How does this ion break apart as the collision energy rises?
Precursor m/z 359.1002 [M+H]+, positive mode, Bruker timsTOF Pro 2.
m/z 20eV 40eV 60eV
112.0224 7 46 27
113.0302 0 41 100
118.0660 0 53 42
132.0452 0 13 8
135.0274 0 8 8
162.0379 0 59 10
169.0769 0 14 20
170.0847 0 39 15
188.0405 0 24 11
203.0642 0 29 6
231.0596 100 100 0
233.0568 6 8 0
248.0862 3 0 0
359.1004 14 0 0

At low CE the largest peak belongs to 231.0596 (C12H11N2OS+); by high CE, 113.0302 (C5H7NS+) is largest.
FRAGMENTS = 231.0596 C12H11N2OS+; 203.0642 C11H11N2S+; 188.0405 C10H8N2S+; 132.0452 C8H6NO+; 118.0660 C8H8N+; 113.0302 C5H7NS+; 112.0224 C5H6NS+
FORMULA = C17H18N4OS2
SMILES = Cc1csc(CNc2cccc(C(=O)NC(C)c3nccs3)c2)n1
NAME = 3-{[(4-methyl-1,3-thiazol-2-yl)methyl]amino}-N-[1-(1,3-thiazol-2-yl)ethyl]benzamide
